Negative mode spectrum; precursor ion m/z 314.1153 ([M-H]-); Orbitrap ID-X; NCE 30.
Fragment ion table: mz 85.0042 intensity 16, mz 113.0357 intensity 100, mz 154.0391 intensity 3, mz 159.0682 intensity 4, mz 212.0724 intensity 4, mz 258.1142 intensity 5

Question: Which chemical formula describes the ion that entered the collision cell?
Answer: C16H16N3O4-
Question: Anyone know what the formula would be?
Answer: C16H17N3O4
Question: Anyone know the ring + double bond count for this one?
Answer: 10
Question: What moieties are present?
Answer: ester, imide, benzene ring
Question: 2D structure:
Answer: CCOC(=O)C1=NNC2C(=O)N(c3cc(C)ccc3C)C(=O)C12
Question: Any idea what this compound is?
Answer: ethyl 5-(2,5-dimethylphenyl)-4,6-dioxo-1,3a,4,5,6,6a-hexahydropyrrolo[3,4-c]pyrazole-3-carboxylate
